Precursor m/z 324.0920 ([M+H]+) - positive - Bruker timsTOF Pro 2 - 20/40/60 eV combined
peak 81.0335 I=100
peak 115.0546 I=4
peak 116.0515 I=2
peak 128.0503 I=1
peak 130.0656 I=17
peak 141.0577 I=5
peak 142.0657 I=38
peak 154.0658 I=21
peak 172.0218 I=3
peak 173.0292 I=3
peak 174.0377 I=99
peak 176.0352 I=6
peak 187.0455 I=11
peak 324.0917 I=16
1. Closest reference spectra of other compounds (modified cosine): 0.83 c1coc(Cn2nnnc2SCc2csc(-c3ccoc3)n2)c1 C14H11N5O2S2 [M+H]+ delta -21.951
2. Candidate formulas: C16H13N5OS (+2.0 ppm), C13H11F2N5O3 (+5.3 ppm), C18H11F2N3O (-7.1 ppm), C16H10FN5O2 (+8.9 ppm); 65 CHNOPSFCl formulas within 10 ppm
3. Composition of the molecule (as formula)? C16H13N5OS
4. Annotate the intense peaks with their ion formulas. 174.0377 C10H8NS+; 173.0292 C10H7NS+; 142.0657 C10H8N+; 141.0577 C10H7N+; 130.0656 C9H8N+; 81.0335 C5H5O+
5. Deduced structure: c1coc(Cn2nnnc2SCc2cccc3cccnc23)c1
